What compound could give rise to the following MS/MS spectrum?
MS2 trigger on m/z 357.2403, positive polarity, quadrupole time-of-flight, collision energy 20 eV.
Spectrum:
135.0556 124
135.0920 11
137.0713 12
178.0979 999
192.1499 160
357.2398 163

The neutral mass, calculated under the [M+H]+ assumption, is 357.2403 - 1.0073 = 356.2330 Da.
Even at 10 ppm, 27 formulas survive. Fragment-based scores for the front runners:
C19H28N6O +1.6 ppm, 100%
C16H29FN6O2 -1.6 ppm, 100%
C17H33N4O2P -3.1 ppm, 100%
C18H32N2O5 +5.3 ppm, 90%
C16H32N6OS -7.9 ppm, 100%
Result: C19H28N6O (+1.6 ppm, RDBE 9). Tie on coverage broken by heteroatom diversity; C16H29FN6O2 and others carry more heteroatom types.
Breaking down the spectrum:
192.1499 C11H18N3+, loss of C8H11N3O
178.0979 C9H12N3O+, loss of C10H17N3
135.0556 C7H7N2O+, loss of C12H22N4
Our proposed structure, CNC(=O)c1cccnc1N(C)CC1CCCN(C)C1c1cnn(C)c1, matches the formula C19H28N6O.
